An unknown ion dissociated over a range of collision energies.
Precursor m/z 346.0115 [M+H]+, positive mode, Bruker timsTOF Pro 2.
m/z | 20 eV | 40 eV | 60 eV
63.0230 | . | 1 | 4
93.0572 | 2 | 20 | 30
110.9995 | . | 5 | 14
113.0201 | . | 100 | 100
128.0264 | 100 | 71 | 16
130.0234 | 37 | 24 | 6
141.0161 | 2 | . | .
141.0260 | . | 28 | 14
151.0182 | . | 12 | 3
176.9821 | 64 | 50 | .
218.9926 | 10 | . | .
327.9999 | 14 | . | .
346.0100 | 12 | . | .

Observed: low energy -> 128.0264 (C6H7ClN+) base peak; high energy -> 113.0201 (C6H3F2+) base peak.
FORMULA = C14H10ClF2NO3S
SMILES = O=C(CS(=O)(=O)c1ccc(F)c(F)c1)Nc1cccc(Cl)c1
